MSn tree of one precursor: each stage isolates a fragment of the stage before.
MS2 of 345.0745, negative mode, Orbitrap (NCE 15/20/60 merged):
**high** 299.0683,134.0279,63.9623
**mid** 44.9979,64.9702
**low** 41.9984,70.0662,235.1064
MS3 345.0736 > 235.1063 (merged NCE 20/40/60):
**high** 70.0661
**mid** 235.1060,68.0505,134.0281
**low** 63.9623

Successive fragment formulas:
C11H16F3N2O5S- -(CH2O4S)-> C10H14F3N2O-
ADDUCT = [M+HCOO]-
FORMULA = C10H15F3N2O3S
SMILES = O=C(NCC1(C(F)(F)F)CC1)N1CCS(=O)(=O)CC1
